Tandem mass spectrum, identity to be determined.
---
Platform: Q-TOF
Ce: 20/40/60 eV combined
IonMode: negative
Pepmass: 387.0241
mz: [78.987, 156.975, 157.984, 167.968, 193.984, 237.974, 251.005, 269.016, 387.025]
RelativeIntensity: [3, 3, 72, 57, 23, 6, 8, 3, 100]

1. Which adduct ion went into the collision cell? [M-H]-
2. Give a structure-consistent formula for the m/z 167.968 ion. C7H3ClNS-
3. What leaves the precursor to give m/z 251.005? C4H8O3S
4. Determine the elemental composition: C15H17ClN2O4S2
5. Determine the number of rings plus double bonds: 8
6. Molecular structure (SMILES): O=C1Nc2cc(Cl)ccc2SC1CC(=O)N(C)C1CCS(=O)(=O)C1
